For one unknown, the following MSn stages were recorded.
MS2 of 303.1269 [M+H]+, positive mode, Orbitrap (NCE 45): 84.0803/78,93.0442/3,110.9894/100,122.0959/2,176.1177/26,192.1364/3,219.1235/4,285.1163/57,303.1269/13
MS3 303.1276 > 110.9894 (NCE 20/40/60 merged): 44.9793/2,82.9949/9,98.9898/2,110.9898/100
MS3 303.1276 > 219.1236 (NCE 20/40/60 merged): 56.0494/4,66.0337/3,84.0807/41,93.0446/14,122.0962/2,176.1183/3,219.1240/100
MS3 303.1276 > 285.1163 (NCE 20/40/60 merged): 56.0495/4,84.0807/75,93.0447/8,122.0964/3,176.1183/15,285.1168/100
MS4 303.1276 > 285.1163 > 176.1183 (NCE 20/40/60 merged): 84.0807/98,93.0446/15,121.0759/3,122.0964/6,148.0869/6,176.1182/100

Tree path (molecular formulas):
C15H19N4OS+ -(C10H16N4)-> C5H3OS+
C15H19N4OS+ -(C4H4S)-> C11H15N4O+
C15H19N4OS+ -(H2O)-> C15H17N4S+ -(C5H3NS)-> C10H14N3+
Give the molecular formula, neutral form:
C15H18N4OS
Top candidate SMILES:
O=C(NCc1nccc(N2CCCCC2)n1)c1cccs1
